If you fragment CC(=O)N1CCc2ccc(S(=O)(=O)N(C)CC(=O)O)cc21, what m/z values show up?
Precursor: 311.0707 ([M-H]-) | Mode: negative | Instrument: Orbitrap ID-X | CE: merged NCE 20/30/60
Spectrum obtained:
Tall (> 30 %): m/z 224.038 [C10H10NO3S-]
Medium (5–30 %): m/z 160.076 [C10H10NO-] 183.011 311.069 [C13H15N2O5S-]
Short (≤ 5 %): m/z 63.962 [O2S-] 64.970 [HO2S-] 118.065 [C8H8N-]
